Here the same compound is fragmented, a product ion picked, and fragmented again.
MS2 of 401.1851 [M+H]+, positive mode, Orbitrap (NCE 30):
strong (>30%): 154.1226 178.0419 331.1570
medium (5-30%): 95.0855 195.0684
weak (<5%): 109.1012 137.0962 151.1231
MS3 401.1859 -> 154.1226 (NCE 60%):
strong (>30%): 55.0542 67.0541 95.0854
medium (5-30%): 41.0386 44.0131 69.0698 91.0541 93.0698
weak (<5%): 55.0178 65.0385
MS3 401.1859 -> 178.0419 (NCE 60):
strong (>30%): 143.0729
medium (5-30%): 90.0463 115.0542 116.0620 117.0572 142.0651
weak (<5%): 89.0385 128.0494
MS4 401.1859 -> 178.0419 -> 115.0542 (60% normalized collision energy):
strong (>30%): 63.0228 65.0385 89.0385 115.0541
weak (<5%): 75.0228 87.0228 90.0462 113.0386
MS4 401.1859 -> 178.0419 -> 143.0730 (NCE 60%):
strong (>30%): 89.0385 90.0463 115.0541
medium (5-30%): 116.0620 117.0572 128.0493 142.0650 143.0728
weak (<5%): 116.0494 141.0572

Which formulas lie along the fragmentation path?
C20H26ClN6O+ -(C11H10ClN5)-> C9H16NO+
C20H26ClN6O+ -(C10H17N5O)-> C10H9ClN+ -(CH2ClN)-> C9H7+
C20H26ClN6O+ -(C10H17N5O)-> C10H9ClN+ -(Cl)-> C10H9N+
{"formula": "C20H25ClN6O", "smiles": "O=C(CC1(Cn2cnnn2)CCCCC1)NCCc1c[nH]c2ccc(Cl)cc12"}
